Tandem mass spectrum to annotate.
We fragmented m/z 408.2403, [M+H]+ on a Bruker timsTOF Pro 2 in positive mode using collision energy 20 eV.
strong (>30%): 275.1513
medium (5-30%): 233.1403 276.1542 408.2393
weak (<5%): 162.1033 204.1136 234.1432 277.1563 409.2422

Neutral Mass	407.2321
Precursor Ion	C23H30N5O2+
Fragments	275.1513 C14H19N4O2+; 233.1403 C12H17N4O+; 162.1033 C9H12N3+
Formula	C23H29N5O2
Rdbe	12
Groups	amide; nitrile; benzene ring; pyrazole
Smiles	Cc1nn(CCC#N)c(C)c1CCC(=O)NCCC(=O)N1CCCc2ccccc21
